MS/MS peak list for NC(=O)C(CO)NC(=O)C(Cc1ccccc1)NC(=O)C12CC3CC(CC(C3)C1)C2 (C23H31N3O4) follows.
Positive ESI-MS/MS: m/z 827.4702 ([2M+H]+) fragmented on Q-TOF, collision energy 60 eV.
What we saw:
310.180 = 100.0 = C20H24NO2+, 282.185 = 97.9 = C19H24NO+, 135.117 = 68.3 = C10H15+, 396.229 = 17.9 = C23H30N3O3+, 163.112 = 11.0 = C11H15O+
105.066 = 2.9 = C3H9N2O2+
